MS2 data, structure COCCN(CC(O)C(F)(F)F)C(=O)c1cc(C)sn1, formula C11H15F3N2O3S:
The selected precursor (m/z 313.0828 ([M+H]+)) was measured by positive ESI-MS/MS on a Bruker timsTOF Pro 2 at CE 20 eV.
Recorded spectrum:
mz,intensity,formula
281.0576,100,C10H12F3N2O2S+
237.0310,6,C8H8F3N2OS+
295.0728,5,C11H14F3N2O2S+
126.0014,4,
156.0638,3,C5H9F3NO+
313.0835,3,C11H16F3N2O3S+
CCS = 160.5
